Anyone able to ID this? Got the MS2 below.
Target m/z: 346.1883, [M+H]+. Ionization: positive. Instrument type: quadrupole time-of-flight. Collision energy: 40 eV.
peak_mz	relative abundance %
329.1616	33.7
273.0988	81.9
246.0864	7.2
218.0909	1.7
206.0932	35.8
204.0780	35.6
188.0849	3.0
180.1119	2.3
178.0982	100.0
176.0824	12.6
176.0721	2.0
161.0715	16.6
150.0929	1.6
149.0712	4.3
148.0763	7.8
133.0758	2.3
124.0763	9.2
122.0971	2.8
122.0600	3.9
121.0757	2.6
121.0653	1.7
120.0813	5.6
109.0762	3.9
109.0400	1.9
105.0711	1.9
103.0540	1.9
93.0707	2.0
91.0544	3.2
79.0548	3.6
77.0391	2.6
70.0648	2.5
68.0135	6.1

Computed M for [M+H]+: 346.1883 - 1.0073 = 345.1810
My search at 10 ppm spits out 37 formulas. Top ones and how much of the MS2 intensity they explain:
C15H28N3O4P -2.1 ppm, 72%
C17H23N5O3 +2.7 ppm, 99%
C12H24ClN9O +5.2 ppm, 91%
C11H24N9O2P +5.7 ppm, 89%
C15H22F3N5O +9.8 ppm, 99%
Equal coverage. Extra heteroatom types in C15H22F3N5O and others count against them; C17H23N5O3 stands (+2.7 ppm, RDBE 9).
The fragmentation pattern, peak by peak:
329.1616 C17H21N4O3+, loss of ammonia (H3N)
273.0988 C13H13N4O3+, loss of C4H11N
206.0932 C10H12N3O2+, loss of C7H12N2O
204.0780 C10H10N3O2+, loss of C7H14N2O
178.0982 C9H12N3O+, loss of C8H12N2O2
176.0824 C9H10N3O+, loss of C8H14N2O2
161.0715 C9H9N2O+, loss of C8H15N3O2
Portions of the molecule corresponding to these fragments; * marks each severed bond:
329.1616 *C(=O)c1cc(C2CCCN(C(=O)c3cc(C(C)CC)no3)C2)n[nH]1
273.0988 *C(=O)c1cc(C2CCCN(C(=O)c3cc(*)no3)C2)n[nH]1
206.0932 *C(=O)c1cc(C2CCCN(C(*)=O)C2)n[nH]1
204.0780 *C(=O)c1cc(C2CCCN(C(*)=O)C2)n[nH]1
Solution: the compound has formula C17H23N5O3 and SMILES CCC(C)c1cc(C(=O)N2CCCC(c3cc(C(N)=O)[nH]n3)C2)on1.
